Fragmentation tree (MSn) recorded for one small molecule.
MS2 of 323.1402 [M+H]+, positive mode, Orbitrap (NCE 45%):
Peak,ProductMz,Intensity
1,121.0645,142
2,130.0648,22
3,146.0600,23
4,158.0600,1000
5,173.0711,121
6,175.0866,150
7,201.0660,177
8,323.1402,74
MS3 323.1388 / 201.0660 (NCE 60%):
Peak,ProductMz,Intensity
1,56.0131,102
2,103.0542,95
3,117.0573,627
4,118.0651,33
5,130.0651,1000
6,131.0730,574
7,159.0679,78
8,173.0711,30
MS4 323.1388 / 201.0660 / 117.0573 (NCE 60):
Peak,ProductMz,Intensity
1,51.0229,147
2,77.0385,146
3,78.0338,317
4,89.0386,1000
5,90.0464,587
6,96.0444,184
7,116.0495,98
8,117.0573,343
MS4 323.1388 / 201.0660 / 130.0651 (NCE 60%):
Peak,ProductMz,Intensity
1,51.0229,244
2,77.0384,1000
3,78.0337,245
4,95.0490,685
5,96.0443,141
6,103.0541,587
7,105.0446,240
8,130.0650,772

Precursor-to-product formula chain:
C19H19N2O3+, minus C8H10O gives C11H9N2O2+, minus C3H2NO2 gives C8H7N+
C19H19N2O3+, minus C8H10O gives C11H9N2O2+, minus C2HNO2 gives C9H8N+
Which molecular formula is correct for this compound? C19H18N2O3. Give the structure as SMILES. c1(-c2ccc(CNC(=O)Cc3ccccc3OC)cn2)ccco1.
